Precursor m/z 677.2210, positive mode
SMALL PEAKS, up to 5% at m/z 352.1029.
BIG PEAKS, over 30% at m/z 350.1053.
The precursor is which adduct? [2M+Na]+
Chemical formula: C16H17N5OS
MS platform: Bruker timsTOF Pro 2
Which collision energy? 60 eV
CCS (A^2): 243.5
